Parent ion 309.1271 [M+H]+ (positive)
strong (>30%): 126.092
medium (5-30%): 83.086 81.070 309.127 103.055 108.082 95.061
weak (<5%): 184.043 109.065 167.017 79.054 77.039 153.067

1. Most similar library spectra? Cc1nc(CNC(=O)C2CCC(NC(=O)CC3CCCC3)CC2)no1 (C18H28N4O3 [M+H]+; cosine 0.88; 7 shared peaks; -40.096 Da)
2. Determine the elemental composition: C15H20N2O3S
3. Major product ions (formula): 184.043 C8H10NO2S+; 126.092 C7H12NO+; 109.065 C7H9O+; 108.082 C7H10N+; 103.055 C8H7+; 95.061 C5H7N2+; 83.086 C6H11+; 81.070 C6H9+
4. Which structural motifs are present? amide, sulfone, secondary amine, benzene ring
5. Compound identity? 4-[(1,1-dioxo-2,3-dihydro-1lambda6-benzothiophen-3-yl)amino]cyclohexane-1-carboxamide
6. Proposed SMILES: NC(=O)C1CCC(NC2CS(=O)(=O)c3ccccc32)CC1
7. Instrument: Bruker timsTOF Pro 2
8. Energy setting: stepped 20/40/60 eV
9. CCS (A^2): 172.4
